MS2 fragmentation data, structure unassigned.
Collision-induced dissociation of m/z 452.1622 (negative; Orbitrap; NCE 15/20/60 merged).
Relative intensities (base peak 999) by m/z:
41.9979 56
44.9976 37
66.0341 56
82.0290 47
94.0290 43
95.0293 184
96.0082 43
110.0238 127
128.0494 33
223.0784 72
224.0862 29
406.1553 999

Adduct [M+HCOO]- -> M = 452.1622 - 44.9982 = 407.1640 Da
Elemental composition C23H22FN3O3 (-1.3 ppm, RDBE 14), picked from 65 formulas within 5 ppm.
MS2 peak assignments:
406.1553 C23H21FN3O3-, loss of formic acid from the adduct (CH2O2)
128.0494 C9H6N-, loss of C15H17FN2O5
110.0238 C5H4NO2-, loss of C19H19FN2O3
96.0082 C4H2NO2-, loss of C20H21FN2O3
95.0293 C6H4F-, loss of C18H19N3O5
94.0290 C5H4NO-, loss of C19H19FN2O4
82.0290 C4H4NO-, loss of C20H19FN2O4
66.0341 C4H4N-, loss of C20H19FN2O5
41.9979 CNO-, loss of C23H23FN2O4; cyanate
Hence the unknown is o1nc(OC)cc1CCC(=O)NCC(c1ccc(F)cc1)c1c[nH]c2ccccc12, corresponding to C23H22FN3O3.
